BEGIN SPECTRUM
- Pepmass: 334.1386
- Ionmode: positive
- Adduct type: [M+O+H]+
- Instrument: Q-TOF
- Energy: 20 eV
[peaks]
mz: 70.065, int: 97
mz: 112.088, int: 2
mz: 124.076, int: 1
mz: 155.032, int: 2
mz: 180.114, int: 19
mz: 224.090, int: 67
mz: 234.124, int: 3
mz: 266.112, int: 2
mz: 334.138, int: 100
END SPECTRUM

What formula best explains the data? C16H19N3O4. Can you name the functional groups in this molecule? amide; imide; alcohol; urea; benzene ring. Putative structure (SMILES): CC1(C)C(=O)NC(=O)N1CC(=O)NC1c2ccccc2CC1O.
